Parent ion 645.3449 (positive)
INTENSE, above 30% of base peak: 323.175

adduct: [2M+H]+
formula: C20H22N2O2
precursor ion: C40H45N4O4+
instrument: Bruker timsTOF Pro 2
collision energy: 20 eV
ccs: 248.9
